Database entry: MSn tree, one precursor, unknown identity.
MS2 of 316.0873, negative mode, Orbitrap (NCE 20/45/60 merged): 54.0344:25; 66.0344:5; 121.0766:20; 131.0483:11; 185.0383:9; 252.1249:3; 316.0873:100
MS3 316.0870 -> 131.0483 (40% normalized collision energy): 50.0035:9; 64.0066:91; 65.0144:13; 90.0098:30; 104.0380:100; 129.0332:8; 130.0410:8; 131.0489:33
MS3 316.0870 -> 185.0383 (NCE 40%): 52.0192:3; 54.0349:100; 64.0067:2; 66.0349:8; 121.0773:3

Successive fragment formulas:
C14H14N5O2S- -(C7H9N2O2S)-> C7H5N3-
C14H14N5O2S- -(C7H5N3)-> C7H9N2O2S-
Fragmented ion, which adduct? [M-H]-. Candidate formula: C14H15N5O2S. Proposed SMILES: Cn1nc(C2CC2)cc1S(=O)(=O)Nc1cccc2[nH]ncc12. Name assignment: 3-cyclopropyl-N-(1H-indazol-4-yl)-1-methyl-1H-pyrazole-5-sulfonamide.
